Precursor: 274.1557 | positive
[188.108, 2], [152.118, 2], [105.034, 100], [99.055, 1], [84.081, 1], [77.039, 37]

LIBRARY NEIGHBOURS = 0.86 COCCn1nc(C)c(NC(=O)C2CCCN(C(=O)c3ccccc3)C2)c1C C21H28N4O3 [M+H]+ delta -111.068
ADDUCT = [M+H]+
FORMULA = C15H19N3O2
DIAGNOSTIC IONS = 105.034 = benzoyl; 77.039 = phenyl
RDBE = 8
SMILES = O=C(c1ccccc1)N1CCCC(N2CCNC2=O)C1
INSTRUMENT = Bruker timsTOF Pro 2
COLLISION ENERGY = 40 eV
CCS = 158.8
